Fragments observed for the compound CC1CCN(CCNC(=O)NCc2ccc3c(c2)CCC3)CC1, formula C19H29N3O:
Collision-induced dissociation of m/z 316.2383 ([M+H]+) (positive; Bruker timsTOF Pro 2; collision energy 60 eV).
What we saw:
mz,intensity,formula
84.081,4,C5H10N+
87.056,3,C3H7N2O+
91.055,39,C7H7+
99.056,4,C4H7N2O+
103.055,3,C8H7+
115.055,13,C9H7+
116.062,24,C9H8+
126.128,14,C8H16N+
128.063,2,C10H8+
129.070,13,C10H9+
131.086,100,C10H11+
169.134,2,C9H17N2O+
CCS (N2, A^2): 183.6
